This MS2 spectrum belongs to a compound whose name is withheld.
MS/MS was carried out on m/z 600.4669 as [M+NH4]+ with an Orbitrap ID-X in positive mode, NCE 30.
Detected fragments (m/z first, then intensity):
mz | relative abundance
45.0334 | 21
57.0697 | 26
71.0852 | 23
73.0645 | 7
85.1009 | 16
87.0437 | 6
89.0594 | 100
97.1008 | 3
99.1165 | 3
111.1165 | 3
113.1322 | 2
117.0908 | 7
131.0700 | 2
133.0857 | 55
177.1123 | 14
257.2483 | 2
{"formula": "C30H62O10", "smiles": "CCCCCCCCCCCCOCCOCCOCCOCCOCCOCCOCCOCCOCCO", "name": "Polidocanol"}
